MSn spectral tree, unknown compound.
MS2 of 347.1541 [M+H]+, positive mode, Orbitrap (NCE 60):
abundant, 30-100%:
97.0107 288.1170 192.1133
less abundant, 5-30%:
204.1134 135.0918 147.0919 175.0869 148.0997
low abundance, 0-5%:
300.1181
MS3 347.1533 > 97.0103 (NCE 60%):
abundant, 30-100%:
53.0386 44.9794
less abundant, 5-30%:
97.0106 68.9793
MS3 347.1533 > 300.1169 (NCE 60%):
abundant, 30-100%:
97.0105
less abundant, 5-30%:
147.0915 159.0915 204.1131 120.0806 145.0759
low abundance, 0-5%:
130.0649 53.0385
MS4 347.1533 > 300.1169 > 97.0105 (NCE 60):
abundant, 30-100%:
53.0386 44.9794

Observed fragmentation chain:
C17H23N4O2S+ -(C12H18N4O2)-> C5H5S+
C17H23N4O2S+ -(CH5NO)-> C16H18N3OS+ -(C11H13N3O)-> C5H5S+
What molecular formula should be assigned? C17H22N4O2S
Deduced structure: C1Cc2[nH]cnc2C2(CCOCC2)N1CC(=O)NCc1cccs1
